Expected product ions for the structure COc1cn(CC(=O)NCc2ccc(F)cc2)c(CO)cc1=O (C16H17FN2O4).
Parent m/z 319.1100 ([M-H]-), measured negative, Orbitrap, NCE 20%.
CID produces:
120.0248	24
124.0397	88	C6H6NO2-
138.0552	251	C7H8NO2-
150.0352	21
152.0344	32	C7H6NO3-
154.0502	33	C7H8NO3-
168.0658	52	C8H10NO3-
194.0449	64	C9H8NO4-
289.0984	999	C15H14FN2O3-
319.1089	548	C16H16FN2O4-
